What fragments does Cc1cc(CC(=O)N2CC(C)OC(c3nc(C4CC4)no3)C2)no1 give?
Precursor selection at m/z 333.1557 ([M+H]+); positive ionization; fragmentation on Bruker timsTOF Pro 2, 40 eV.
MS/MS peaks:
70.066 56
72.082 151
82.067 32
83.061 74
96.045 684
98.061 22
100.076 809
110.061 82
111.056 34
124.040 999
126.055 22
141.067 37
152.072 36
152.083 23
153.066 27
163.087 31
181.099 33
210.125 209
223.108 57
